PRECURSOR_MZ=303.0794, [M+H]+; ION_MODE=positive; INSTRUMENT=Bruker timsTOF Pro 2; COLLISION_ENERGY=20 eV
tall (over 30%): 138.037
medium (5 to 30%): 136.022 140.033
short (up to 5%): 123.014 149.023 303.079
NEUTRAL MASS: 302.0725
CANDIDATE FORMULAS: C10H21Cl2N2O2P (+1.2 ppm), C15H14N2O3S (-1.3 ppm), C9H15N6O2PS (+2.1 ppm), C10H17F3N2OS2 (-4.4 ppm), C10H9F3N6O2 (-5.9 ppm); 59 CHNOPSFCl formulas within 10 ppm
FORMULA: C15H14N2O3S
FRAGMENTS: 149.023 C8H5O3+; 138.037 C7H8NS+; 136.022 C7H6NS+
SMILES: O=C(O)c1cccc(C(=O)NC(c2nccs2)C2CC2)c1
